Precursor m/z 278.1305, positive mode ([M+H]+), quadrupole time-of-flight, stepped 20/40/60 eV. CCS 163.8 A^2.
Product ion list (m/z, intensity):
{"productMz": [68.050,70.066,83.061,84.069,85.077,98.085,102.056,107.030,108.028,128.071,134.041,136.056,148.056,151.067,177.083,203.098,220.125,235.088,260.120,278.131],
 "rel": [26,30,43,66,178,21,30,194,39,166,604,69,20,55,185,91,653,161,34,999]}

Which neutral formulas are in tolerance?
C15H20NO2P (+0.2 ppm), C9H19F4N3S (-1.3 ppm), C14H16FN3O2 (+2.1 ppm), C9H19N5O3S (+8.5 ppm); 17 CHNOPSFCl formulas within 10 ppm
Predicted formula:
C14H16FN3O2
Rings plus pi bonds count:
8
Molecular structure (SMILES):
N#Cc1ccc(F)cc1CN1CCN(C(=O)CO)CC1
